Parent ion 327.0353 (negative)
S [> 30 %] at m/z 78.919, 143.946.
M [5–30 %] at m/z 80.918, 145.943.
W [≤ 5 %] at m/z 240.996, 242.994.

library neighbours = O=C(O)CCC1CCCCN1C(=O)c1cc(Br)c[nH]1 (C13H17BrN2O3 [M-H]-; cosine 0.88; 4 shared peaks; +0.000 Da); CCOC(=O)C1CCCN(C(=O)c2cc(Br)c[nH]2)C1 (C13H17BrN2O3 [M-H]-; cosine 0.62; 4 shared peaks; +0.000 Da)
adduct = [M-H]-
formula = C13H17BrN2O3
smiles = CC(C)n1cc(Br)cc1C(=O)N1CCCC1C(=O)O
instrument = Bruker timsTOF Pro 2
collision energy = 60 eV
ccs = 167.8
